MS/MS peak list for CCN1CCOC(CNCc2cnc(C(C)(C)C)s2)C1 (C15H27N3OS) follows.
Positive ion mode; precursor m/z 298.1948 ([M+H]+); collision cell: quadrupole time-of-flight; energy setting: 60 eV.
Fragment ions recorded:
mz | height
:-: | :-:
77.0387 | 547
91.0545 | 368
96.0809 | 405
97.0110 | 301
106.0656 | 321
120.0812 | 805
137.0423 | 999
139.0446 | 480
Collision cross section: 170.1
